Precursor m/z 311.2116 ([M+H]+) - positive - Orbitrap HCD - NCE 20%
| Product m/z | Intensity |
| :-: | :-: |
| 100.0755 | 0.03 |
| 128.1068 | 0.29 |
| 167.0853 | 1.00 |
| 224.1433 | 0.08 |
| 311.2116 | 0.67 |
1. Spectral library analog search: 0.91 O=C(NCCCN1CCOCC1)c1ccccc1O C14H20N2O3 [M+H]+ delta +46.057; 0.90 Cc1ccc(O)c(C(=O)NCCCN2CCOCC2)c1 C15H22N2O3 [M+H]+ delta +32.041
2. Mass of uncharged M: 310.2045
3. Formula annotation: C20H26N2O
4. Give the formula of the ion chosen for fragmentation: C20H27N2O+
5. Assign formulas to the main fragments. 224.1433 C16H18N+, 167.0853 C13H11+, 128.1068 C7H14NO+
6. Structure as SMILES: c1ccc(-c2ccc(CNCCCN3CCOCC3)cc2)cc1
7. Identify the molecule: N-(biphenyl-4-ylmethyl)-3-(morpholin-4-yl)propan-1-amine
